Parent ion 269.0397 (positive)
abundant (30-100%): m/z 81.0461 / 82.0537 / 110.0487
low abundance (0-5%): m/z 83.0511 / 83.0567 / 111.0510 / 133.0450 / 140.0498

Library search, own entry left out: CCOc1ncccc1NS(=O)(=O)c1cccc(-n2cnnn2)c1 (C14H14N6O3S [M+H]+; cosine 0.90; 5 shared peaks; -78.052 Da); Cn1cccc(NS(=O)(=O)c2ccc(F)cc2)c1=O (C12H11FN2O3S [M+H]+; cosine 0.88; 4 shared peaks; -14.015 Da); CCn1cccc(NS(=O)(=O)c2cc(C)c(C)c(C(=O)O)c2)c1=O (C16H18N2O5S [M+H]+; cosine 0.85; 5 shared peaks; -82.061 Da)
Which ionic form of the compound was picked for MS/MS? [M+H]+
Formula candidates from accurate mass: C11H9FN2O3S (+2.4 ppm), C7H13F4O2PS (+5.3 ppm), C6H10ClFN6OS (+5.6 ppm); 48 CHNOPSFCl formulas within 10 ppm
Which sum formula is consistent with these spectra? C11H9FN2O3S
Identify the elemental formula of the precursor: C11H10FN2O3S+
Notes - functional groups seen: sulfonamide, benzene ring, pyridine, aryl fluoride
Inferred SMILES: c1ccnc(O)c1NS(=O)(=O)c1ccccc1F
Instrument: Bruker timsTOF Pro 2
Energy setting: 60 eV
Collision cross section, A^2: 150.3
